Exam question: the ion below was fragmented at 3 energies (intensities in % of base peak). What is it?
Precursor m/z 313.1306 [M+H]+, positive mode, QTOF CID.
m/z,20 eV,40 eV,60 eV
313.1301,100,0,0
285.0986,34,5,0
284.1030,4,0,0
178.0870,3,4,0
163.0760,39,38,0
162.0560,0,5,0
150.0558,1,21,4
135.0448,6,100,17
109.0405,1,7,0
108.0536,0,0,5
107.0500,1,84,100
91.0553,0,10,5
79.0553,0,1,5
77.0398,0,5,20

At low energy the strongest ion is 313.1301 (C16H17N4O3+), but at high energy 107.0500 (C7H7O+) outgrows it.
Fragment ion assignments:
285.0986 C14H13N4O3+, 163.0760 C10H11O2+, 150.0558 C8H8NO2+, 135.0448 C8H7O2+, 107.0500 C7H7O+, 77.0398 C6H5+
What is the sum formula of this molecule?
C16H16N4O3
SMILES:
CCOC(=O)c1ccc(CNc2ncnc3onc(C)c23)cc1
